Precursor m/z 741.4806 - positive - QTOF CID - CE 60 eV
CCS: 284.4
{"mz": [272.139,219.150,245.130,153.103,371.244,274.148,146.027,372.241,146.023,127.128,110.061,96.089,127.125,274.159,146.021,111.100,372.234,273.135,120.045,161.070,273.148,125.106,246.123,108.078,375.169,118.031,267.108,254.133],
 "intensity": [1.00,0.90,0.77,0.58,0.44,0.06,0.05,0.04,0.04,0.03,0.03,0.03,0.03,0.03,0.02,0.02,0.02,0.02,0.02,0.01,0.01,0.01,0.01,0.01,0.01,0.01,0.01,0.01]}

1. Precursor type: [2M+H]+
2. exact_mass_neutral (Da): 370.2369
3. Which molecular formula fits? C21H30N4O2
4. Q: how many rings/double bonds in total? 9
5. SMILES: O=C(Nc1ccc(C(=O)N2CCCCC2C)cc1)N1CC2CCNCC2C1
